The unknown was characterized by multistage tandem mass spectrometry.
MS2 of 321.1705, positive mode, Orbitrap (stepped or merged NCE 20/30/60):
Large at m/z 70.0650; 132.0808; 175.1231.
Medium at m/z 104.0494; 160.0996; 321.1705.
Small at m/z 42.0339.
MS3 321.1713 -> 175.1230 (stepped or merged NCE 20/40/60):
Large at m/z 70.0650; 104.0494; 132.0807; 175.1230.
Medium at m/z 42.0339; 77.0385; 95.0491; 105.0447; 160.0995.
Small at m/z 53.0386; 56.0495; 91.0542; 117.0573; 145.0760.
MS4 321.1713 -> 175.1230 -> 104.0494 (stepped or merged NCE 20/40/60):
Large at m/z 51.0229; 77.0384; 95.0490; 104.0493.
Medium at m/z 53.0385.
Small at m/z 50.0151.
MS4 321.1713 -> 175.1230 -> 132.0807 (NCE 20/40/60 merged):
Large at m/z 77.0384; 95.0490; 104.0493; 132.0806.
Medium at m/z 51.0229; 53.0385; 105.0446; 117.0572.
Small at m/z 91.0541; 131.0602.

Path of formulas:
C19H21N4O+ -(C8H6N2O)-> C11H15N2+ -(C4H9N)-> C7H6N+
C19H21N4O+ -(C8H6N2O)-> C11H15N2+ -(C2H5N)-> C9H10N+
ADDUCT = [M+H]+
FORMULA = C19H20N4O
SMILES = c1ccc(-c2nnc(CN3CCN(c4ccccc4)CC3)o2)cc1
